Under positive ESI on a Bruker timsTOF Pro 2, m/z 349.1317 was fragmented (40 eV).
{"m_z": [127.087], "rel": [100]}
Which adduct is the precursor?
[M+H]+
What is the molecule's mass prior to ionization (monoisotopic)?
348.1234
Anyone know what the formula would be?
C16H17FN4O4
What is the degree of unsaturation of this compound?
10
Canonical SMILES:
O=C(NCCCN1CCOC1=O)c1nn(-c2ccccc2F)cc1O
